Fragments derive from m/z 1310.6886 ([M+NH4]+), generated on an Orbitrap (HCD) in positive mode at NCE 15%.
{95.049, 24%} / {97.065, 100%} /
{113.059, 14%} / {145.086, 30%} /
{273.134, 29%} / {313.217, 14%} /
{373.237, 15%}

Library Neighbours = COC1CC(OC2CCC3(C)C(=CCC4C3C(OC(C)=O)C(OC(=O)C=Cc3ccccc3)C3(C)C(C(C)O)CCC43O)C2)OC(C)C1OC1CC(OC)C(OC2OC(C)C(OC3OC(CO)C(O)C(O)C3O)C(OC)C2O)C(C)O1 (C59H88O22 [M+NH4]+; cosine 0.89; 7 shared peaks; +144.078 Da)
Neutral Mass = 1292.6554
Formula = C66H100O25
Class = Lipids and lipid-like molecules > Steroids and steroid derivatives > Steroidal glycosides
Groups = ester, ketone, alcohol, methoxy, glycoside, benzene ring, steroid-type tetracycle
Smiles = C1(O)C(O)C(CO)OC(OC2C(C)OC(OC3C(C)OC(OC4C(C)OC(OC5C(C)OC(OC6CCC7(C)C(CCC8C7C(OC(C)=O)C(OC(=O)C=Cc7ccccc7)C7(C)C(C(C)=O)CCC87O)C6)CC5OC)CC4OC)CC3OC)C(O)C2OC)C1O
